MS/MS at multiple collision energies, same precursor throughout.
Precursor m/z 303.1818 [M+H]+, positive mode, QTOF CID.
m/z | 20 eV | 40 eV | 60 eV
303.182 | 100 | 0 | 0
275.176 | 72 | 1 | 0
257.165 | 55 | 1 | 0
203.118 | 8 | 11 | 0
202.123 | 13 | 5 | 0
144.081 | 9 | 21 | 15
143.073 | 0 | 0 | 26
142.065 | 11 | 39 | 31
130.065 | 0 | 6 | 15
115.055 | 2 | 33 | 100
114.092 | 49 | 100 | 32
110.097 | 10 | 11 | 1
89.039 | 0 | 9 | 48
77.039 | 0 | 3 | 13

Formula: C16H22N4O2
Smiles: COCc1cccc(-n2cc(CN3CCC(O)CC3)nn2)c1
